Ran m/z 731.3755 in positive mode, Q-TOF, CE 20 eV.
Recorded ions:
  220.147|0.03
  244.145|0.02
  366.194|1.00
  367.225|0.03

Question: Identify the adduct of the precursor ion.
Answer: [2M+H]+
Question: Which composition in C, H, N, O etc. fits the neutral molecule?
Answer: C20H23N5O2
Question: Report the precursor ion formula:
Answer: C40H47N10O4+
Question: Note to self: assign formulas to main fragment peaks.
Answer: 366.194 C20H24N5O2+
Question: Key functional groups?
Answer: amide, benzene ring, pyrazole
Question: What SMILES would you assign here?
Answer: Cn1cc(CC(=O)N2CCCCCC2c2noc(-c3ccccc3)n2)cn1
Question: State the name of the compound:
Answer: 2-(1-methyl-1H-pyrazol-4-yl)-1-[2-(5-phenyl-1,2,4-oxadiazol-3-yl)azepan-1-yl]ethan-1-one
